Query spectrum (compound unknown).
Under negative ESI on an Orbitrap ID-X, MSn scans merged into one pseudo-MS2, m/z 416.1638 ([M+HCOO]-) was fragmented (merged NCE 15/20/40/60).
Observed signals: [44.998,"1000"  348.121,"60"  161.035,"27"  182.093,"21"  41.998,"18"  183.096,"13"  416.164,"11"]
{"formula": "C20H22FN3O3", "smiles": "CC(C)(NCC(O)Cn1c(-c2ccccc2)noc1=O)c1cccc(F)c1"}
